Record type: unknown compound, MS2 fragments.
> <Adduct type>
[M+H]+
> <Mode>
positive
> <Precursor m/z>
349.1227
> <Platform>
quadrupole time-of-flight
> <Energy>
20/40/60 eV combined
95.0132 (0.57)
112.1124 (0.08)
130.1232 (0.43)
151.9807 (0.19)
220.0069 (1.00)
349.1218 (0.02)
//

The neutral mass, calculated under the [M+H]+ assumption, is 349.1227 - 1.0073 = 348.1154 Da.
Formula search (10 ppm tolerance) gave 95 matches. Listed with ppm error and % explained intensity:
C10H20N8O2S2 +1.0 ppm, 56%
C11H19F3N2O7 +2.8 ppm, 75%
C17H20N2O4S +3.0 ppm, 100%
C15H22F2N2OS2 +3.6 ppm, 66%
Fragment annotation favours C17H20N2O4S, with a +3.0 ppm error and RDBE of 9.
MS2 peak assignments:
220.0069 C10H6NO3S+, loss of C7H15NO
151.9807 C6H2NO2S+, loss of C11H19NO2
130.1232 C7H16NO+, loss of C10H5NO3S
112.1124 C7H14N+, loss of C10H7NO4S
95.0132 C5H3O2+, loss of C12H18N2O2S
Explained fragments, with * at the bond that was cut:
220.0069 *C(=O)c1ccsc1NC(=O)c1ccco1
151.9807 *C(=O)Nc1sccc1C(*)=O
130.1232 *N1CC(C)OC(C)(C)C1
95.0132 *C(=O)c1ccco1
Spectrum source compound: CC1CN(C(=O)c2ccsc2NC(=O)c2ccco2)CC(C)(C)O1, C17H20N2O4S.
